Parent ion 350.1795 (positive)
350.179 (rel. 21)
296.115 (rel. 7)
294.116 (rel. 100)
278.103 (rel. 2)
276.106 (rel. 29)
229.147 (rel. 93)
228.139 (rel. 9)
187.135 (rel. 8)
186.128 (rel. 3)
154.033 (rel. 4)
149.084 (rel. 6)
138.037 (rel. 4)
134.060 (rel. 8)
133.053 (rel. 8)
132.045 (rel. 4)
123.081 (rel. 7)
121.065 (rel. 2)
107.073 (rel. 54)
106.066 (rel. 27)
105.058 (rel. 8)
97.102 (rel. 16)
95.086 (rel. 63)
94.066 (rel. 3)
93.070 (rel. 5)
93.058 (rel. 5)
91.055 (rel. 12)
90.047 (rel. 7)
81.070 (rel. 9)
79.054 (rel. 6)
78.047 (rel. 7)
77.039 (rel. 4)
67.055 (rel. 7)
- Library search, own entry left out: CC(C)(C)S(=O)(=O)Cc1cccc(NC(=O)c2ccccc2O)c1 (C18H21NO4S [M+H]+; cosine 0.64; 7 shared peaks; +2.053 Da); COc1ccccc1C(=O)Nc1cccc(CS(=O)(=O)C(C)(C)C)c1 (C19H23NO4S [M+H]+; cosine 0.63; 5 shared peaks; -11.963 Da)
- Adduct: [M+H]+
- Neutral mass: 349.1712
- Formula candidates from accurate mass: C19H27NO3S (+3.0 ppm), C15H27NO8 (-4.1 ppm), C16H25F2NO5 (+6.1 ppm), C14H27F4NO2S (+6.8 ppm), C11H26ClF2N5O3 (+8.6 ppm); 36 CHNOPSFCl formulas within 10 ppm
- State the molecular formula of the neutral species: C19H27NO3S
- Fragment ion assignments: 294.116 C15H20NO3S+; 229.147 C15H19NO+; 95.086 C7H11+
- Which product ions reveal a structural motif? 91.055 = benzyl/tropylium
- Name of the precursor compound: 2-(cyclohex-1-en-1-yl)-N-{3-[(2-methylpropane-2-sulfonyl)methyl]phenyl}acetamide
- SMILES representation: CC(C)(C)S(=O)(=O)Cc1cccc(NC(=O)CC2=CCCCC2)c1
- Which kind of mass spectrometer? Bruker timsTOF Pro 2
- Collision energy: stepped 20/40/60 eV
- CCS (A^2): 187.7
